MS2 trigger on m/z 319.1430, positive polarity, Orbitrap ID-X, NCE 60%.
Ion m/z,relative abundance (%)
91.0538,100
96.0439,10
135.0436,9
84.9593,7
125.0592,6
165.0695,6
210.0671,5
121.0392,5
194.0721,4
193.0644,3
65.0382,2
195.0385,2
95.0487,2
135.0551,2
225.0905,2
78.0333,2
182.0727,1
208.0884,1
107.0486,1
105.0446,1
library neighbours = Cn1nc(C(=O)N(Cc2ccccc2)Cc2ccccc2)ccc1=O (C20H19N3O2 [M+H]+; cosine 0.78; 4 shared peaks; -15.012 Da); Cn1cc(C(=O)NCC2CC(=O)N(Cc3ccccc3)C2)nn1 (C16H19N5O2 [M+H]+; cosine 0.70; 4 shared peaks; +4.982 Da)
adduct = [M+H]+
neutral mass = 318.1368
candidate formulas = C10H16F2N8O2 (-2.2 ppm), C14H23ClN2O4 (+3.4 ppm), C20H18N2O2 (-3.5 ppm); 22 CHNOPSFCl formulas within 5 ppm
formula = C20H18N2O2
precursor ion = C20H19N2O2+
diagnostic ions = 135.0436 = methylenedioxybenzyl or methoxybenzoyl, 91.0538 = benzyl/tropylium
rdbe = 13
smiles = COc1cccc(C(=O)N(Cc2ccccc2)c2ccccn2)c1
name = N-benzyl-3-methoxy-N-(2-pyridinyl)benzamide
